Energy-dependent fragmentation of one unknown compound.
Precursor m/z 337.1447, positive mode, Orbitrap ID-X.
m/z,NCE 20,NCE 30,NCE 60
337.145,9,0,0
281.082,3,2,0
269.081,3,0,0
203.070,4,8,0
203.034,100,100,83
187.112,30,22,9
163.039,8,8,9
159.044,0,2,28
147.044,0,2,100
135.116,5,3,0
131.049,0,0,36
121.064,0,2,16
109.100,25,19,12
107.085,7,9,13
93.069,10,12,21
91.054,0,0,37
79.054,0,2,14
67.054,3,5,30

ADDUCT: [M+H]+
FRAGMENTS: 203.034 C11H7O4+; 159.044 C10H7O2+; 109.100 C8H13+; 107.085 C8H11+; 93.069 C7H9+; 91.054 C7H7+; 79.054 C6H7+; 67.054 C5H7+
FORMULA: C21H20O4
CLASS: Coumarins and derivatives
NP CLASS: Shikimates and Phenylpropanoids > Coumarins
NAME: Anhydronotoptol
SMILES: C=C(C)C=CCC(C)=CCOc1c2ccoc2cc2oc(=O)ccc12
